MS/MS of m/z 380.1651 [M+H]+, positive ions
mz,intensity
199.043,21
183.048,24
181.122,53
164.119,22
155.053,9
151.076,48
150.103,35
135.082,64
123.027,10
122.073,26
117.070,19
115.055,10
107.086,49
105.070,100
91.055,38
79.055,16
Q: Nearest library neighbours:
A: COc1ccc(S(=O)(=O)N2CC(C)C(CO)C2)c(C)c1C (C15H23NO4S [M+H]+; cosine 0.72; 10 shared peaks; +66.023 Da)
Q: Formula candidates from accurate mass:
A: C18H31ClFNS2 (+2.0 ppm), C18H25N3O4S (+3.3 ppm), C20H23F2NO4 (-4.5 ppm), C17H24F3NO5 (-7.5 ppm); 85 CHNOPSFCl formulas within 10 ppm
Q: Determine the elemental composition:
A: C18H25N3O4S
Q: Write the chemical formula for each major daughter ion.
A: 135.082 C9H11O+, 107.086 C8H11+, 105.070 C8H9+
Q: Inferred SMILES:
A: c1(C2OCCC2NS(=O)(=O)c2ccc(OC)c(C)c2C)cnn(CC)c1
Q: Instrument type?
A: Bruker timsTOF Pro 2
Q: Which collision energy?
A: 40 eV
Q: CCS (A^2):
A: 192.4
